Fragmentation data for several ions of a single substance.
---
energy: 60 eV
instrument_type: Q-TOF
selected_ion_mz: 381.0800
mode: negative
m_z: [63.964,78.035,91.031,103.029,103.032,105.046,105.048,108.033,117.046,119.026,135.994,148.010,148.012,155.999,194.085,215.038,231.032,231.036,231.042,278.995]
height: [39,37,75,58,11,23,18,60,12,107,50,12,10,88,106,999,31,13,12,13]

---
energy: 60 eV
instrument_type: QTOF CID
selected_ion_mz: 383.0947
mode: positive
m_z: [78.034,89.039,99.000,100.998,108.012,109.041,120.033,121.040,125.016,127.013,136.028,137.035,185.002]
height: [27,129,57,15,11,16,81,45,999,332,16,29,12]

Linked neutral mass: 382.0873 from 381.0800 as [M-H]-; 382.0874 from 383.0947 as [M+H]+
Q: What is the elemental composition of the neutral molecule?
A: C16H19ClN4O3S
Q: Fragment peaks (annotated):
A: from the [M+H]+ precursor, 125.016 C5H5N2S+, 121.040 C6H5N2O+, 89.039 C7H5+
Q: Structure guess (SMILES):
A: CN(Cc1cccc(Cl)c1)C(=O)Nc1ccc(S(=O)(=O)N(C)C)cn1
